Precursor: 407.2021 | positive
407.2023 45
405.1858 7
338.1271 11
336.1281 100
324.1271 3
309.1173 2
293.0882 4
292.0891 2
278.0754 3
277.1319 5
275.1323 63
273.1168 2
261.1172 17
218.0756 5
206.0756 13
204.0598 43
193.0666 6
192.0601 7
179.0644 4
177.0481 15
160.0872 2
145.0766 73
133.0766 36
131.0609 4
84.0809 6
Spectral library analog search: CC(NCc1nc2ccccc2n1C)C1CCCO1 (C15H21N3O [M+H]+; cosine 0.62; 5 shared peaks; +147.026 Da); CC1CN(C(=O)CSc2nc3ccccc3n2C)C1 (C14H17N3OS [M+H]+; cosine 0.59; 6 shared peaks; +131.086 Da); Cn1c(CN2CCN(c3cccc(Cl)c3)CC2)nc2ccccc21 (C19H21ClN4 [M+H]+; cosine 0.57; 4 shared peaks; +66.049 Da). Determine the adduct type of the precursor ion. [M+H]+. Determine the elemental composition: C22H26N6S. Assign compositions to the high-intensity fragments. 336.1281 C18H18N5S+; 275.1323 C14H19N4S+; 204.0598 C10H10N3S+; 145.0766 C9H9N2+; 133.0766 C8H9N2+. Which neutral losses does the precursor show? C4H9N (pyrrolidine) to 336.1281. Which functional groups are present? tertiary amine, benzene ring, pyrrolidine, thiophene, imidazole, pyrimidine. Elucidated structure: Cc1sc2nc(CN3CCCC3)nc(NCc3nc4ccccc4n3C)c2c1C. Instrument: Bruker timsTOF Pro 2. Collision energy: 40 eV. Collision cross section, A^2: 196.7.
